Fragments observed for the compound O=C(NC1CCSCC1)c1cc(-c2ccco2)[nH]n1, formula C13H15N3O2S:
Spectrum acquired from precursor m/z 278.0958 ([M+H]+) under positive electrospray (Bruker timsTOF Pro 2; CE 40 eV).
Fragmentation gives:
**ABUNDANT (>30%)** 161.035 [C8H5N2O2+]
**LESS ABUNDANT (5-30%)** 67.055 [C5H7+] 77.039 101.042 [C5H9S+] 105.034 105.045 [C6H5N2+] 106.030
**LOW ABUNDANCE (<5%)** 133.040 [C7H5N2O+]
Collision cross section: 166.5
